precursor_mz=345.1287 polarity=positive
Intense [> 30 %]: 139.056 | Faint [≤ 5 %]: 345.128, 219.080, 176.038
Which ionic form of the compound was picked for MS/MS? [M+H]+. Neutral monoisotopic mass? 344.1206. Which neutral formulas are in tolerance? C9H25N6O2PS2 (-1.1 ppm), C16H17FN6S (-1.5 ppm), C17H23Cl2FN2 (-2.4 ppm), C15H21FN2O4S (+2.4 ppm), C13H29O4PS2 (-8.9 ppm); 81 CHNOPSFCl formulas within 10 ppm. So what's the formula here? C15H21FN2O4S. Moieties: sulfone; methoxy; urea; benzene ring; aryl fluoride. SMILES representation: COc1ccc(CN(C)C(=O)NCC2CCS(=O)(=O)C2)cc1F. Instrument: Bruker timsTOF Pro 2. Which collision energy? 20 eV. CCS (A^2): 177.3.
